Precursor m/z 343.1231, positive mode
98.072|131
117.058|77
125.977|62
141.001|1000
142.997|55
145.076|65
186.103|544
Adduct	[M+H]+
Formula	C17H18N4O2S
Fragments	186.103 C11H12N3+, 141.001 C6H5O2S+, 117.058 C8H7N+, 98.072 C4H8N3+
Groups	amide; methoxy; benzene ring; thiophene
Smiles	c1(C(NC(=O)c2sccc2OC)c2ccccc2)nnc(C)n1C
Name	N-[(4,5-dimethyl-4H-1,2,4-triazol-3-yl)(phenyl)methyl]-3-methoxythiophene-2-carboxamide
Instrument	Bruker timsTOF Pro 2
Collision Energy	40 eV
Ccs	180.3
